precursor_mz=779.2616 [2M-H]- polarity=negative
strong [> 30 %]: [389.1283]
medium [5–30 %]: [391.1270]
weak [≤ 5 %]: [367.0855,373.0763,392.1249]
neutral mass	390.1346
formula	C20H23ClN2O4
groups	carboxylic acid, amide, benzene ring, aryl chloride
smiles	Cc1nc(CNC(=O)CC2CCC(C(=O)O)CC2)oc1-c1ccc(Cl)cc1
instrument	Bruker timsTOF Pro 2
collision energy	40 eV
ccs	267.2
